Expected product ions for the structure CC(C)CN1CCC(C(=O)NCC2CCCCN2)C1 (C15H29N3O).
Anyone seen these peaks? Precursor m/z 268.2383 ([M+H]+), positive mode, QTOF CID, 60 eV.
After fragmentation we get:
[70.0650, 35](C4H8N+) [82.0648, 36](C5H8N+) [84.0807, 73](C5H10N+) [98.0966, 100](C6H12N+) [109.0761, 29](C6H9N2+) [151.1230, 35](C9H15N2+) [154.1229, 34](C9H16NO+) [165.1394, 81](C10H17N2+)
